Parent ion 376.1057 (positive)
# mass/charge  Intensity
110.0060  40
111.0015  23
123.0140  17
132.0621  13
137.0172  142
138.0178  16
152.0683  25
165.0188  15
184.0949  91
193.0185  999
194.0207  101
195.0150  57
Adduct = [M+H]+
Formula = C14H16F3N5O2S
Fragments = 184.0949 C7H13F3NO+
Groups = methoxy, urea, piperidine, pyrazole, thiazole, trifluoromethyl
Smiles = COC1(C(F)(F)F)CCN(C(=O)Nc2c[nH]nc2-c2nccs2)CC1
Instrument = Bruker timsTOF Pro 2
Collision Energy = stepped 20/40/60 eV
Ccs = 181.8
